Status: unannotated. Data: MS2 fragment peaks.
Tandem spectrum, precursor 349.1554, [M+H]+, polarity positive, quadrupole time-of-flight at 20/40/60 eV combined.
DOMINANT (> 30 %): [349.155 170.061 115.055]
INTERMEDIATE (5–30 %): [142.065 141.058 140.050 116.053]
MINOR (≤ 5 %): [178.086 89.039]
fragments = 170.061 C11H8NO+; 142.065 C10H8N+; 115.055 C9H7+
formula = C21H20N2O3
smiles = COc1ccc2c(c1)N(C(=O)c1ccc(C3(C#N)CC3)cc1)CC(C)O2
